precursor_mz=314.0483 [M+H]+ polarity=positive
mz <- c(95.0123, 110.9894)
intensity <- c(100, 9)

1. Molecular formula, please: C16H11NO4S
2. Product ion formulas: 110.9894 C5H3OS+, 95.0123 C5H3O2+
3. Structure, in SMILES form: O=C(Oc1cccc(NC(=O)c2cccs2)c1)c1ccco1
4. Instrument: Orbitrap ID-X
5. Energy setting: NCE 60
